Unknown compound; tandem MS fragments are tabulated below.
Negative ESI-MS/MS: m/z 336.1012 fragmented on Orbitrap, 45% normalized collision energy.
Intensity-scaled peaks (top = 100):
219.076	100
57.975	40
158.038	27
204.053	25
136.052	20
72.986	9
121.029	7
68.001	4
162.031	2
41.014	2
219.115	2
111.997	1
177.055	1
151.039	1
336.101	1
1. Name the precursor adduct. [M-H]-
2. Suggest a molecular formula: C15H19N3O4S
3. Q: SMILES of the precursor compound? CCOCc1nnc(NC(=O)Cc2ccc(OC)c(OC)c2)s1
4. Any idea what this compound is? 2-(3,4-dimethoxyphenyl)-N-[5-(ethoxymethyl)-1,3,4-thiadiazol-2-yl]acetamide
